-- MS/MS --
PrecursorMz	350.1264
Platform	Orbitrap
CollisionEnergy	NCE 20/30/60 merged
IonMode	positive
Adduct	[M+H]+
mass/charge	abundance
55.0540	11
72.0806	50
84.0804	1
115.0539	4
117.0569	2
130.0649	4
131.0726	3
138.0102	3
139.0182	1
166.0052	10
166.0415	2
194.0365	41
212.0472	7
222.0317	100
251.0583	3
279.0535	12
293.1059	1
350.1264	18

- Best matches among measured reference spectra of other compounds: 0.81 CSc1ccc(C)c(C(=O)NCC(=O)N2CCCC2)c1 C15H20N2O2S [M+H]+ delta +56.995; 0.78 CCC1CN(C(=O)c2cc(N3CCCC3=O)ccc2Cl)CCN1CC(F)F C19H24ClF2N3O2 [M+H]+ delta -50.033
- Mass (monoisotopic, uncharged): 349.1193
- From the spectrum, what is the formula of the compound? C17H20ClN3O3
- Formula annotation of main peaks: 279.0535 C13H12ClN2O3+; 222.0317 C11H9ClNO2+; 194.0365 C10H9ClNO+; 166.0052 C8H5ClNO+; 131.0726 C9H9N+; 130.0649 C9H8N+; 72.0806 C4H10N+; 55.0540 C4H7+
- Putative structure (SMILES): CC1(C)CNC(=O)CN1C(=O)c1cc(N2CCCC2=O)ccc1Cl
